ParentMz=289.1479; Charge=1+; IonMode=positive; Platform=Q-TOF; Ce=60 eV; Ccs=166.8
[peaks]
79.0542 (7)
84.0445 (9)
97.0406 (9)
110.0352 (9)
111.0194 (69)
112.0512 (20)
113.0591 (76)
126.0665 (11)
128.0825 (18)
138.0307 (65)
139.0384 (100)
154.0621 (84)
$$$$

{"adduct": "[M+H]+", "formula": "C12H18F2N4O2", "fragments": "154.0621 C6H8N3O2+; 139.0384 C5H5N3O2+; 138.0307 C5H4N3O2+", "smiles": "COc1cc(NC(=O)NCC2CCCC2(F)F)nn1C"}
